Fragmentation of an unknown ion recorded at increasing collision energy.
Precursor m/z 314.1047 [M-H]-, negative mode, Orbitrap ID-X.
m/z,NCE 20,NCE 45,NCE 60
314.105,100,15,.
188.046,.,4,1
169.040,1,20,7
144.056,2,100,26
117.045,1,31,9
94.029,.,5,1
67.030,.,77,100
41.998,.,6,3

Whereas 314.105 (C18H12N5O-) is the most intense fragment under gentle conditions, 67.030 (C3H3N2-) prevails under harsh ones.
formula: C18H13N5O
smiles: O=C(Nc1cccc2ncccc12)c1ccc(-n2cccn2)nc1
